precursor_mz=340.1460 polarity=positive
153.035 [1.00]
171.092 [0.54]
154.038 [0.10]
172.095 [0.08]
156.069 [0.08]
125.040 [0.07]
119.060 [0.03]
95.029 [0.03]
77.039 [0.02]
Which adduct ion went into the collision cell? [M+H]+. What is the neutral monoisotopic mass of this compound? 339.1383. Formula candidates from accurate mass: C11H20ClF2N7O (+0.4 ppm), C19H18FN3O2 (+1.2 ppm), C8H21ClF3N7O2 (-3.0 ppm); 48 CHNOPSFCl formulas within 10 ppm. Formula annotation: C19H18FN3O2. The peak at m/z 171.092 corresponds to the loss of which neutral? C8H8FNO2. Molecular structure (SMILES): COc1ccc(C(=O)N2CCCC2c2nc3ccccc3[nH]2)cc1F. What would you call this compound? 2-[1-(3-fluoro-4-methoxybenzoyl)pyrrolidin-2-yl]-1H-1,3-benzodiazole. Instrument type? Bruker timsTOF Pro 2. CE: 40 eV. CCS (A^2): 185.1.
